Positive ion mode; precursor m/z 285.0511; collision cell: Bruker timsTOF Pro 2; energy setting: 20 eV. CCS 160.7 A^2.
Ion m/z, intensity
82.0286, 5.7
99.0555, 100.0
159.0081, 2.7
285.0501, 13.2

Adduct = [M+H]+
Neutral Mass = 284.0431
Candidate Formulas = C12H10F2N2O2S (+2.5 ppm), C11H12ClF3O3 (+3.9 ppm), C7H6ClFN10 (-4.0 ppm), C10H12F3O4P (+4.6 ppm), C9H14F2N2O2S2 (-9.3 ppm); 49 CHNOPSFCl formulas within 10 ppm
Formula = C12H10F2N2O2S
Fragments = 99.0555 C4H7N2O+; 82.0286 C4H4NO+
Smiles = Cc1cc(NC(=O)CSc2ccc(F)cc2F)on1
Name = 2-[(2,4-difluorophenyl)sulfanyl]-N-(3-methyl-1,2-oxazol-5-yl)acetamide
